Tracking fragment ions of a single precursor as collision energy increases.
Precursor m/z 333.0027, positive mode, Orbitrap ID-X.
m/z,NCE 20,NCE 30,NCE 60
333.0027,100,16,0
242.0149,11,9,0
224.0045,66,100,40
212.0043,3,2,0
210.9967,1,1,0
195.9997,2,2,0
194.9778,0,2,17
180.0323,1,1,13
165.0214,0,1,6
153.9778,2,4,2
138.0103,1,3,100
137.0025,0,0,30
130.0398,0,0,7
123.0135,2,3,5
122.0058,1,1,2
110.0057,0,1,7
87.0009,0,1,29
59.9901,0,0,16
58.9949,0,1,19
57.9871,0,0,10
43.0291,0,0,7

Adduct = [M+H]+
Fragments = 224.0045 C9H7ClN3S+; 194.9778 C8H4ClN2S+; 180.0323 C8H7ClN3+
Formula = C14H9ClN4S2
Smiles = Clc1ccccc1-c1nnc2n1N=C(c1cccs1)CS2
